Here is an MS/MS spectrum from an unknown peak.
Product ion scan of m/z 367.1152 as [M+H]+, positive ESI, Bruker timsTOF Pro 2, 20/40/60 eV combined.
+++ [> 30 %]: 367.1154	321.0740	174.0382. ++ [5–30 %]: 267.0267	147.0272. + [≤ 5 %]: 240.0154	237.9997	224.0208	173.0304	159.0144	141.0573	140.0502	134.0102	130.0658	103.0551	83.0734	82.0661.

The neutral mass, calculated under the [M+H]+ assumption, is 367.1152 - 1.0073 = 366.1079 Da.
Mass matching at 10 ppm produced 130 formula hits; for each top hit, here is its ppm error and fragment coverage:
C17H14N6O4 +0.7 ppm, 100%
C14H23FN2O4S2 -1.1 ppm, 100%
C15H16F2N6OS +1.3 ppm, 100%
C17H22N2O3S2 +2.0 ppm, 100%
Tie-break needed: C17H22N2O3S2 = C17H14N6O4 on fragment coverage. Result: C17H22N2O3S2 (+2.0 ppm, RDBE 8).
Here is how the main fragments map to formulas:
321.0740 C15H17N2O2S2+, loss of ethanol (C2H6O)
267.0267 C11H11N2O2S2+, loss of C6H12O
237.9997 C10H8NO2S2+, loss of C7H15NO
174.0382 C10H8NS+, loss of C7H15NO3S
The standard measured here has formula C17H22N2O3S2 and structure CCOC1CCCN(S(=O)(=O)c2cccc(-c3nc(C)cs3)c2)C1.
Stereoisomers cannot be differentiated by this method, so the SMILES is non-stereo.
